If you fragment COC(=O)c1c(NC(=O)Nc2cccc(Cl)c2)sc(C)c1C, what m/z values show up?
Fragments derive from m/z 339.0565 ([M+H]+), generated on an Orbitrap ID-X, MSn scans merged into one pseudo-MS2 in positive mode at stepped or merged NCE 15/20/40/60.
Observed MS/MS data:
44.9793 4
55.0541 5
58.9949 15
59.9901 6
65.0384 37
82.0649 6
92.0493 12 C6H6N+
93.0571 17 C6H7N+
99.0261 24
126.0369 36 C6H8NS+
127.0210 32 C6H7OS+
127.0448 7 C6H9NS+
152.0162 4 C7H6NOS+
154.0319 100 C7H8NOS+
172.0425 6 C7H10NO2S+
180.0113 30 C8H6NO2S+
186.0582 61 C8H12NO2S+
212.0375 11 C9H10NO3S+
307.0301 38 C14H12ClN2O2S+
339.0559 7 C15H16ClN2O3S+
